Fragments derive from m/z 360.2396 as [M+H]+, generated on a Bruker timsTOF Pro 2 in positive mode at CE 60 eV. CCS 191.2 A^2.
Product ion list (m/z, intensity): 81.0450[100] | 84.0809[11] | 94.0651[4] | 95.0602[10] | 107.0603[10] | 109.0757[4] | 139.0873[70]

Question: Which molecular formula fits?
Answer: C19H29N5O2
Question: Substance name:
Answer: 5-(1-{[1-(2-methoxyethyl)-1H-pyrazol-4-yl]methyl}piperidin-2-yl)-N,1-dimethyl-1H-pyrrole-2-carboxamide
Question: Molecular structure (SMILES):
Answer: CNC(=O)c1ccc(C2CCCCN2Cc2cnn(CCOC)c2)n1C
